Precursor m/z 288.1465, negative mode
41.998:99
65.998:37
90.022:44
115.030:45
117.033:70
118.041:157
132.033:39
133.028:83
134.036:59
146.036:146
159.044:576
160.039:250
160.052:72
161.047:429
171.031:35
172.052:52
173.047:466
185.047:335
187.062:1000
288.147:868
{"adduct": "[M-H]-", "candidate_formulas": "C14H19N5O2 (-0.3 ppm), C14H27NOS2 (+1.3 ppm), C9H20ClN9 (+2.6 ppm), C13H23NO6 (+4.3 ppm), C11H20FN5O3 (-4.3 ppm); 8 CHNOPSFCl formulas within 5 ppm", "formula": "C14H19N5O2", "diagnostic_ions": "41.998 = cyanate", "smiles": "COCCN1CCN(c2nccc3c(=O)[nH]cnc23)CC1", "instrument": "Orbitrap ID-X, MSn scans merged into one pseudo-MS2", "collision_energy": "NCE 20/40/60 merged"}
